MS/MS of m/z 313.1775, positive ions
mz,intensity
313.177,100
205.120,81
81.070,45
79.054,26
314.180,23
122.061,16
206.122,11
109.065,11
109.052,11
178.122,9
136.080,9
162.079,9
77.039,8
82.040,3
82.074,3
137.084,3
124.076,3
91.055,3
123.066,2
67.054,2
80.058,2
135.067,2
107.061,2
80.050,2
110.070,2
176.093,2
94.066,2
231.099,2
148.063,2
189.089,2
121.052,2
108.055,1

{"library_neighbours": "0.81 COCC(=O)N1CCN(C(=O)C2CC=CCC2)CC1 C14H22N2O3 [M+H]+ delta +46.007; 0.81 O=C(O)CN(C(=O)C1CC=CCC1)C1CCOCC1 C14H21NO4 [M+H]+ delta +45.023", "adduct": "[M+H]+", "candidate_formulas": "C8H22ClFN10 (+0.2 ppm), C16H20N6O (+1.2 ppm), C13H21FN6O2 (-2.5 ppm), C14H30FO2PS (+4.5 ppm); 30 CHNOPSFCl formulas within 10 ppm", "formula": "C16H20N6O", "fragments": "205.120 C9H13N6+, 178.122 C11H16NO+, 122.061 C7H8NO+, 109.065 C7H9O+, 81.070 C6H9+, 79.054 C6H7+, 77.039 C6H5+", "smiles": "n1cnn2c(N3CCN(C(=O)C4CC4C4CC4)CC3)cncc12", "instrument": "Bruker timsTOF Pro 2", "collision_energy": "stepped 20/40/60 eV", "ccs": "176.3"}
